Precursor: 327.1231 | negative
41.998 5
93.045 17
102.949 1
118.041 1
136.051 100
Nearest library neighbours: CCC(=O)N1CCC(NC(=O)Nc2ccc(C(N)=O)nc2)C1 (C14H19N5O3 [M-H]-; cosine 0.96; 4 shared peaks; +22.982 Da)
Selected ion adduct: [M+Cl]-
Elemental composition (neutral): C14H20N4O3
Annotated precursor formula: C14H20ClN4O3-
Fragmentation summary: 136.051 C6H6N3O-, 93.045 C5H5N2-, 41.998 CNO-
What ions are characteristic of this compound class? 41.998 = cyanate
How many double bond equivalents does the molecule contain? 7
Any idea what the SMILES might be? CC1(C)CC(NC(=O)Nc2ccc(C(N)=O)nc2)CCO1
Instrument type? Orbitrap ID-X
Which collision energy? NCE 60%
